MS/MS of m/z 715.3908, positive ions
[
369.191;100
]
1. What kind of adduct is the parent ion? [2M+Na]+
2. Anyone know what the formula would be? C18H26N4O3
3. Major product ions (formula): 369.191 C18H26N4NaO3+
4. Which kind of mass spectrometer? Bruker timsTOF Pro 2
5. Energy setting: 60 eV
6. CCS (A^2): 262.9
